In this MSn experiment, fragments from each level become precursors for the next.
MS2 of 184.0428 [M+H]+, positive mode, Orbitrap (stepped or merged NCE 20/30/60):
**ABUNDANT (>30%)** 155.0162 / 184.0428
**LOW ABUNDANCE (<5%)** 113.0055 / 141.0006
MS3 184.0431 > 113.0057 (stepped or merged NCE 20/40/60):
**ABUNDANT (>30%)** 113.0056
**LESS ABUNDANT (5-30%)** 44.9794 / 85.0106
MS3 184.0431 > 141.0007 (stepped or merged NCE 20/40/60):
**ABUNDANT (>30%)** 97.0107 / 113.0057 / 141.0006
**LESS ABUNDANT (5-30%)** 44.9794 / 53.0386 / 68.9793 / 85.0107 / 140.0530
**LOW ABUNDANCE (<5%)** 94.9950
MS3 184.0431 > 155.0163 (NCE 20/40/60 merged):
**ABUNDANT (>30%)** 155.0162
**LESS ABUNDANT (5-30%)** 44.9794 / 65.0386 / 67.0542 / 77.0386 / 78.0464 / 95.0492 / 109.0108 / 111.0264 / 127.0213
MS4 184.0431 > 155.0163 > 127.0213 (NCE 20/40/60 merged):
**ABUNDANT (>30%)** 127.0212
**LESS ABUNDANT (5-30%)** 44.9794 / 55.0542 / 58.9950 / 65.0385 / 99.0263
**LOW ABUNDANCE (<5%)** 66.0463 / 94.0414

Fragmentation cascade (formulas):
C8H10NO2S+ -(C3H5NO)-> C5H5OS+
C8H10NO2S+ -(C2H5N)-> C6H5O2S+
C8H10NO2S+ -(CH3N)-> C7H7O2S+ -(CO)-> C6H7OS+
What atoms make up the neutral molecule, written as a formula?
C8H9NO2S
Which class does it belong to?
Organoheterocyclic compounds / Thienopyridines
Inferred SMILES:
O=C(O)c1cc2c(s1)CCNC2
